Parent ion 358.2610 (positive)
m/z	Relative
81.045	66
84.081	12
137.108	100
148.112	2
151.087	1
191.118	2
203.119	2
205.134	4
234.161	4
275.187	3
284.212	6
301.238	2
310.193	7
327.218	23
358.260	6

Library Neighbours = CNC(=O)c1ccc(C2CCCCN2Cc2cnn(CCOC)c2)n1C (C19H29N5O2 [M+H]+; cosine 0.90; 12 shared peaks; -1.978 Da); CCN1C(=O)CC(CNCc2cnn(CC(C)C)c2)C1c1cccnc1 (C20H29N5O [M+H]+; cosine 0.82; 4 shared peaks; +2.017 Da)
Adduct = [M+H]+
Formula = C20H31N5O
Groups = amide; tertiary amine; piperidine; pyrazole
Smiles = CNC(=O)c1ccc(C2CCCCN2Cc2cnn(CC(C)C)c2)n1C
Instrument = Bruker timsTOF Pro 2
Collision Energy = 20/40/60 eV combined
Ccs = 195.0
